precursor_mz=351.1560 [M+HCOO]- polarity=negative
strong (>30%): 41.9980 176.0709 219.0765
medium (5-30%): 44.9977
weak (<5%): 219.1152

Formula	C16H22N2O4
Fragments	219.0765 C11H11N2O3-; 176.0709 C10H10NO2-; 44.9977 CHO2-; 41.9980 CNO-
Smiles	NC(=O)C(O)C(Cc1ccccc1)NC(=O)OC1CCCC1
Instrument	Orbitrap ID-X
Collision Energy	NCE 20%
